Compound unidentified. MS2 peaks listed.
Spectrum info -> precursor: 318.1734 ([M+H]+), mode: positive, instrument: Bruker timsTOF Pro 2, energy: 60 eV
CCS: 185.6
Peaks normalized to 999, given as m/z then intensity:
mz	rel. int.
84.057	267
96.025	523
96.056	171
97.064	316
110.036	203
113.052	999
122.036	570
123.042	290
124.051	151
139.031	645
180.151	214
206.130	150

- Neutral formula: C16H20FN5O
- Inferred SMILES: O=C(Nc1cncc(F)c1)Nc1cc(CC2CCCCC2)n[nH]1
- What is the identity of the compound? 3-[3-(cyclohexylmethyl)-1H-pyrazol-5-yl]-1-(5-fluoropyridin-3-yl)urea
